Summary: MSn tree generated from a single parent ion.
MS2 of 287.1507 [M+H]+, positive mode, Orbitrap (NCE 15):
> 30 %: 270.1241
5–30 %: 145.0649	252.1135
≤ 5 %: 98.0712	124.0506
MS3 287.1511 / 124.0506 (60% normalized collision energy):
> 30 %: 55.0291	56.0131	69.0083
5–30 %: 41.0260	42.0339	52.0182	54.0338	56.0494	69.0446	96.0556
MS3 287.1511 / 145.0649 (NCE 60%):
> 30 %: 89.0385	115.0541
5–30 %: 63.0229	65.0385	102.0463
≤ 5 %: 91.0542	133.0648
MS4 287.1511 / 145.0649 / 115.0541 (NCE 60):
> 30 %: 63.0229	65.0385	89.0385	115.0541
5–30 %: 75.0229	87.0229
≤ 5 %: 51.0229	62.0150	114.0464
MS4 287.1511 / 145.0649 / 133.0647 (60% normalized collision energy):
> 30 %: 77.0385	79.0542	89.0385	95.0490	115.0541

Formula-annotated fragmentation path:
C15H19N4O2+, minus C10H13NO gives C5H6N3O+
C15H19N4O2+, minus C5H10N4O gives C10H9O+, minus CH2O gives C9H7+
C15H19N4O2+, minus C5H10N4O gives C10H9O+, minus C gives C9H9O+
Elemental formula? C15H18N4O2. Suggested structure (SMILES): COc1cccc2c1CCC2(N)C(=O)Nc1ccn(C)n1.
